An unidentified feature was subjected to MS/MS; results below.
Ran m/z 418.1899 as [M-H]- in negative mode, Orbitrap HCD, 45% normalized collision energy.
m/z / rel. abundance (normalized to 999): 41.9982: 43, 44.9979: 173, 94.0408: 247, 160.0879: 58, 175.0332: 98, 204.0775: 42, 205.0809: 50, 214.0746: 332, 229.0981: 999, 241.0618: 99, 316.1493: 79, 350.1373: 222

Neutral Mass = 419.1957
Fragments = 41.9982 CNO-
Formula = C23H25N5O3
Rdbe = 14
Smiles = n1ccnc(N2CCC(C(=O)Nc3cccc(-c4cc(OC)cc(OC)c4)n3)CC2)c1
